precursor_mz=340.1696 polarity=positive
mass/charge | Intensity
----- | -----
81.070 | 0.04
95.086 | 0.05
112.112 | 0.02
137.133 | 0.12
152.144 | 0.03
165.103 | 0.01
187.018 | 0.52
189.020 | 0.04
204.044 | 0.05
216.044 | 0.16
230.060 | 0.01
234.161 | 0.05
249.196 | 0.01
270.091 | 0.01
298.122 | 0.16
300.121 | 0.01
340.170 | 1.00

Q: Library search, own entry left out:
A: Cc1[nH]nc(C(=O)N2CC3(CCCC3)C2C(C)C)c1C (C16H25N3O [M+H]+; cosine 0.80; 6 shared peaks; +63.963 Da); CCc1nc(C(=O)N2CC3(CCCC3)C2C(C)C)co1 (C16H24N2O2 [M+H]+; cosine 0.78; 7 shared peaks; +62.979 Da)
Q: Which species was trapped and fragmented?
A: [M+H]+
Q: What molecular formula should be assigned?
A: C16H25N3O3S
Q: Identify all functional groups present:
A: sulfonamide; piperidine; pyrazole
Q: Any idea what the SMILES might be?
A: C=CCC1N(S(=O)(=O)c2cnn3c2OCCC3)CCCC1(C)C
Q: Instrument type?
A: Bruker timsTOF Pro 2
Q: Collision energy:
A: 20 eV
Q: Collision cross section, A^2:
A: 179.2
